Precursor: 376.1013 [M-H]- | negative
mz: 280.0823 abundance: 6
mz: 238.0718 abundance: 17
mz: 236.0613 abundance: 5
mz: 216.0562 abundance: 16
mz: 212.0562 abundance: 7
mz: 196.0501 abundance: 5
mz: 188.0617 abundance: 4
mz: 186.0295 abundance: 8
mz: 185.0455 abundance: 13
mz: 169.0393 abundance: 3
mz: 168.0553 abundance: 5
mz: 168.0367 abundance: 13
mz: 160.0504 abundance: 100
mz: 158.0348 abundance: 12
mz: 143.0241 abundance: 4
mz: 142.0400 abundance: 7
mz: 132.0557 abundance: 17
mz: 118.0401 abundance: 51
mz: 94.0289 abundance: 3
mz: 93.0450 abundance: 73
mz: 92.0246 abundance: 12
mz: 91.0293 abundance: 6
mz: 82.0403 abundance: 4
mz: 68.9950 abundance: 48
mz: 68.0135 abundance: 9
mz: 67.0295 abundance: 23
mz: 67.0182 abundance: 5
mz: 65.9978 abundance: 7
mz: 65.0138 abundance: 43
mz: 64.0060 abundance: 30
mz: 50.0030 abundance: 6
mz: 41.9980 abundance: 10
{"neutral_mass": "377.1100", "formula": "C17H14F3N5O2", "smiles": "c1ncccc1NC(=O)c1cnn2c1NC(c1ccco1)CC2C(F)(F)F", "instrument": "Orbitrap ID-X", "collision_energy": "60% (normalized)"}
